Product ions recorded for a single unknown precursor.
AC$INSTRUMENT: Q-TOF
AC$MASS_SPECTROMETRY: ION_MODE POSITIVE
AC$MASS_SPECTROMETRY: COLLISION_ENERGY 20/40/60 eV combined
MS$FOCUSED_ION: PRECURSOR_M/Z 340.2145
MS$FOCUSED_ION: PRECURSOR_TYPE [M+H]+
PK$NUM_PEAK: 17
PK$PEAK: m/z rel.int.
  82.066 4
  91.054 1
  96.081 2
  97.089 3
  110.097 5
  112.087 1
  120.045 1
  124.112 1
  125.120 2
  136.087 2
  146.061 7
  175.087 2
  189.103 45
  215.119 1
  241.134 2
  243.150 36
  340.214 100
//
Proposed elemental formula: C19H25N5O. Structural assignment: Cc1nc(C)n(CC2CCCN(CCOc3ccccc3C#N)C2)n1.
